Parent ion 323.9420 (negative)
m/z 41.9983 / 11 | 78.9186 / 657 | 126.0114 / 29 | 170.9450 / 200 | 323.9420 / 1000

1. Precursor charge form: [M-H]-
2. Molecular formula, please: C13H9BrClNO2
3. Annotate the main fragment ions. 170.9450 C6H4BrO-, 78.9186 Br-
4. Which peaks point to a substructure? 78.9186 = bromide
5. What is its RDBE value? 9
6. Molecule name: 5-Bromo-4'-chlorosalicylanilide
7. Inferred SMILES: O=C(Nc1ccc(Cl)cc1)c1cc(Br)ccc1O
8. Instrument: Orbitrap ID-X
9. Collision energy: NCE 20/45/60 merged
